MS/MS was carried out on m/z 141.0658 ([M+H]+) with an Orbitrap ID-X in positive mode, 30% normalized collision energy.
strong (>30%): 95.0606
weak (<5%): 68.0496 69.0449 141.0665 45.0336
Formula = C6H8N2O2
Smiles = C(C)(C(=O)O)n1cccn1
